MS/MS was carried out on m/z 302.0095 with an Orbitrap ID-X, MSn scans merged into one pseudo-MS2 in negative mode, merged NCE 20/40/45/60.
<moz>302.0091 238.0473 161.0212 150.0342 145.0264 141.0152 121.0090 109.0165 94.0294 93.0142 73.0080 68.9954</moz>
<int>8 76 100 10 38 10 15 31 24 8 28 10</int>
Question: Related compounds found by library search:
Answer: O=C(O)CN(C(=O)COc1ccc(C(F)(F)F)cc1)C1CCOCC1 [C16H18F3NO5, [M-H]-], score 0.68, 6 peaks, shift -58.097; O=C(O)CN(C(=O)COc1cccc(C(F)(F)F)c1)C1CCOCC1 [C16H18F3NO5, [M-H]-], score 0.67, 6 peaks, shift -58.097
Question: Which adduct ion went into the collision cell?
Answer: [M-H]-
Question: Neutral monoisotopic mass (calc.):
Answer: 303.0177
Question: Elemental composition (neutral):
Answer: C12H8F3NO3S
Question: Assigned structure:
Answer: O=S(=O)(c1cccc(C(F)(F)F)c1)c1ccc(O)cn1
